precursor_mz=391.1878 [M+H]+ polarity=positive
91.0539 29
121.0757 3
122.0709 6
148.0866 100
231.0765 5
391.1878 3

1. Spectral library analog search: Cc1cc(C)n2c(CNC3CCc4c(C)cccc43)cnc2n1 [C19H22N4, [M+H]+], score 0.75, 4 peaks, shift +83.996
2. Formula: C21H22N6O2
3. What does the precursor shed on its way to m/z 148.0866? C13H13N3O2
4. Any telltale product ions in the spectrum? 91.0539 = benzyl/tropylium
5. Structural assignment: O=C(c1ccc(=O)n(Cc2ccccc2)n1)N(C)C1CN(c2ccc(C)nn2)C1
6. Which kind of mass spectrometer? Orbitrap ID-X
7. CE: NCE 45%
